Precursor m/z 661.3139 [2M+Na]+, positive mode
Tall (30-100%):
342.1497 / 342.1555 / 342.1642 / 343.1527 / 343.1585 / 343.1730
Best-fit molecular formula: C13H20F3N5O
Instrument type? Bruker timsTOF Pro 2
Collision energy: 60 eV
CCS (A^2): 235.4
